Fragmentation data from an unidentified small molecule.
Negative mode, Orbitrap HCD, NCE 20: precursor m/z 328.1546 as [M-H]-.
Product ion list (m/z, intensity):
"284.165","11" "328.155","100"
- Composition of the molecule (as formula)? C19H23NO4
- Canonical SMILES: CC(C)(CC(=O)O)CC(=O)Nc1ccc2oc3c(c2c1)CCCC3
- Compound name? 3,3-dimethyl-5-oxo-5-(6,7,8,9-tetrahydrodibenzo[b,d]furan-2-ylamino)pentanoic acid
